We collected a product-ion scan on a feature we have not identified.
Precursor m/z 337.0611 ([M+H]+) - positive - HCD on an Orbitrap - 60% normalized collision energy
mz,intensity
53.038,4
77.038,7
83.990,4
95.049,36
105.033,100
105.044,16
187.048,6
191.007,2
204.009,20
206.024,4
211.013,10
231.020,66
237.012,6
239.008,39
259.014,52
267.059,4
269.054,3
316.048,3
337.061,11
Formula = C16H11F3N2OS
Groups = ketone; aniline nitrogen; benzene ring; pyridine; thiophene; trifluoromethyl
Smiles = s1c(C(=O)c2ccccc2)c(N)c2c(C)cc(C(F)(F)F)nc12
